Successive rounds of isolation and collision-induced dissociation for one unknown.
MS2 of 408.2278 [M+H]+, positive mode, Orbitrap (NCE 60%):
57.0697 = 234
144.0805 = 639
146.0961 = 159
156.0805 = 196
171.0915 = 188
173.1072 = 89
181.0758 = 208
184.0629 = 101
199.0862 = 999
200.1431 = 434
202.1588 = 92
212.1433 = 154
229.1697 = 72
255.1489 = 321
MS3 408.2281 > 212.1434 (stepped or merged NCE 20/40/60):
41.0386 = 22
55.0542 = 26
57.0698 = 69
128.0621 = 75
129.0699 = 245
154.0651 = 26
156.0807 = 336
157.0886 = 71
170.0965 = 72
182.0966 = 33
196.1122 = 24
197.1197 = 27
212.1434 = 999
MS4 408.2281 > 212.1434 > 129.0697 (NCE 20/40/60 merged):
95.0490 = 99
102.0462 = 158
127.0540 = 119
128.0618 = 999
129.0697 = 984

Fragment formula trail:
C24H30N3O3+ -(C9H12N2O3)-> C15H18N+
1. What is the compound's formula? C24H29N3O3
2. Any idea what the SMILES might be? c1cc2c3c(cn(CC(C)C)c3c1)CCN(C(=O)Nc1cc(OC)ccc1OC)C2
3. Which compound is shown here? N-(2,5-dimethoxyphenyl)-1-isobutyl-1,3,4,6-tetrahydro-5H-azepino[5,4,3-cd]indole-5-carboxamide
